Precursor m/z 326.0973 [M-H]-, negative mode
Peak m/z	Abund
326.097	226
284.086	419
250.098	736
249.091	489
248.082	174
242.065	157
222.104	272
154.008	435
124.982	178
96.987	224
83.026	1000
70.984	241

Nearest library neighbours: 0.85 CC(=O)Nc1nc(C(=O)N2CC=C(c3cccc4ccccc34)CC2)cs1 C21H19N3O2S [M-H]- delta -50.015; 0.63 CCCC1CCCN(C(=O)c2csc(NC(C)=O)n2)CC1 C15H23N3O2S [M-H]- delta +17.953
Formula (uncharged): C17H17N3O2S
Annotate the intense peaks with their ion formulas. 284.086 C15H14N3OS-, 154.008 C5H4N3OS-, 96.987 C3HN2S-
Which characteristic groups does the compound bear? amide; benzene ring; thiazole
Annotated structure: CC(=O)Nc1nc(C(=O)N2CC=C(c3ccccc3)CC2)cs1
Instrument: Bruker timsTOF Pro 2
Collision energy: 40 eV
Collision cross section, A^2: 187.1
